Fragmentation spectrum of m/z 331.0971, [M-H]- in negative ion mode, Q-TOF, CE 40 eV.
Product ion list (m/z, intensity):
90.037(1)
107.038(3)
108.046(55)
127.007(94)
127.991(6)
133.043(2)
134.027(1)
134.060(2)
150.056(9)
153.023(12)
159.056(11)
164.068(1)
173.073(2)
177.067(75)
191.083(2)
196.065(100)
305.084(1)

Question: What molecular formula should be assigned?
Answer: C16H17ClN4O2
Question: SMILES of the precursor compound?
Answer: Cc1ccc(C(=O)N2CCN(c3ccc(Cl)cn3)CC2)c(=O)[nH]1
